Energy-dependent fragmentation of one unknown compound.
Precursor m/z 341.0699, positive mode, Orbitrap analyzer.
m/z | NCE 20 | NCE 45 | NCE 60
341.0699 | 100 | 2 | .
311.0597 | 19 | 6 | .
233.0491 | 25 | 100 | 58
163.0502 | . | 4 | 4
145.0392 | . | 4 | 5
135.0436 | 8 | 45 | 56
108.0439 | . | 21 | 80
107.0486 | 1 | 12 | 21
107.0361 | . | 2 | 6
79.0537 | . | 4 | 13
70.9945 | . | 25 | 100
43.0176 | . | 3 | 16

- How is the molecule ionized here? [M+H]+
- Peak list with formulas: 311.0597 C15H11N4O2S+; 233.0491 C10H9N4OS+; 135.0436 C8H7O2+; 107.0486 C7H7O+; 79.0537 C6H7+; 43.0176 C2H3O+
- State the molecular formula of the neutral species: C16H12N4O3S
- Canonical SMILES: Cc1occc1-c1nnc2sc(C3COc4ccccc4O3)nn12
